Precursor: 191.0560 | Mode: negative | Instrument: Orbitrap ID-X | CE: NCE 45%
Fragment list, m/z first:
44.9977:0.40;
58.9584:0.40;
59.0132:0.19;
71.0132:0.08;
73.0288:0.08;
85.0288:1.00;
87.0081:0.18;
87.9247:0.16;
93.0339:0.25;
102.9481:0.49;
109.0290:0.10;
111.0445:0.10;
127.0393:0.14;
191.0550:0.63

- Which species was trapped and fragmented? [M-H]-
- Neutral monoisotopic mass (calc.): 192.0634
- Ion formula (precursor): C7H11O6-
- Fragment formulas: 127.0393 C6H7O3-, 111.0445 C6H7O2-, 109.0290 C6H5O2-, 93.0339 C6H5O-, 87.0081 C3H3O3-, 85.0288 C4H5O2-, 59.0132 C2H3O2-, 44.9977 CHO2-
- Which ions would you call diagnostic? 59.0132 = acetate or sugar cross-ring ion
- Based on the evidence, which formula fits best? C7H12O6
- Class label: Alcohols and polyols
- List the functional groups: carboxylic acid, alcohol
- Annotation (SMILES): O=C(O)C1(O)CC(O)C(O)C(O)C1
- Exam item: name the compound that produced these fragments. quinic acid
- Reported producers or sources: Vicia faba, Vaccinium macrocarpon, Punica granatum, among others
